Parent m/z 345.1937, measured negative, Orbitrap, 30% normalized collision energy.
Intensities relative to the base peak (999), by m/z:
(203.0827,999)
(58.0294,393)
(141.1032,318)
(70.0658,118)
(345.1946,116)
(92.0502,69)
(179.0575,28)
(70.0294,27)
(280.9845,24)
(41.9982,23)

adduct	[M-H]-
precursor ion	C18H25N4O3-
diagnostic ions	41.9982 = cyanate
formula	C18H26N4O3
rdbe	8
groups	amide; urea; benzene ring
smiles	N1(C(=O)Nc2ccc(C(=O)NC(C)C)cc2)CCCN(C(C)=O)CC1
